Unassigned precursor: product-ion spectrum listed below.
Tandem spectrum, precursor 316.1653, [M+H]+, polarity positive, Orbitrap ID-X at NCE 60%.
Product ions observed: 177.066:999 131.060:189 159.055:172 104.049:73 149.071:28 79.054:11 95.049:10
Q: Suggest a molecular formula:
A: C17H21N3O3
Q: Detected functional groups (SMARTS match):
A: ester; amide; pyridine; piperidine; imidazole
Q: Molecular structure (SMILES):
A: CCOC(=O)C1CCN(C(=O)c2cn3cc(C)ccc3n2)CC1
